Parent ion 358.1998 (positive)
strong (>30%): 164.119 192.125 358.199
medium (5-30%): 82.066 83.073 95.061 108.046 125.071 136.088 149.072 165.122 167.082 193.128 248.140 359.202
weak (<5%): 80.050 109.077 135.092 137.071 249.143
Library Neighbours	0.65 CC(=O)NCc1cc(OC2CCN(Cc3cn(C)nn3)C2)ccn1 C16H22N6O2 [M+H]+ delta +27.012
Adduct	[M+H]+
Formula	C17H23N7O2
Smiles	c1(OC2CCN(Cc3nnnn3C3CC3)C2)ccnc(CNC(C)=O)c1
Instrument	Bruker timsTOF Pro 2
Collision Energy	stepped 20/40/60 eV
Ccs	182.0
